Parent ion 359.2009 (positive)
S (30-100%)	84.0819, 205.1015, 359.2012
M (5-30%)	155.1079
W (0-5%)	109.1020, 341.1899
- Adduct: [M+H]+
- Best-fit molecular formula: C17H30N2O4S
- Assign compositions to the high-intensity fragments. 155.1079 C9H15O2+; 109.1020 C8H13+; 84.0819 C5H10N+
- Are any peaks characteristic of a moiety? 84.0819 = tetrahydropyridinium (piperidine type)
- Rings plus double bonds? 4
- Give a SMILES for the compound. CCCC1CC(C(=O)N2CCCC(N3CCCS3(=O)=O)C2)CCO1
- Instrument: Bruker timsTOF Pro 2
- Which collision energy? 20/40/60 eV combined
- Collision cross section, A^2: 181.7
